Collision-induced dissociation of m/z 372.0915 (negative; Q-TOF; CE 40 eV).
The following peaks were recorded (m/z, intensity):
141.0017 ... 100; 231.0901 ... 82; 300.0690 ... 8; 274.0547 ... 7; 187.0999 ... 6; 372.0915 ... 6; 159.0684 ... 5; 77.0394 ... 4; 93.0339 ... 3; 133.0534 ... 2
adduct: [M-H]-
formula: C19H19NO5S
smiles: O=C(NC1CC(C(=O)O)C1)c1cccc(CS(=O)(=O)c2ccccc2)c1
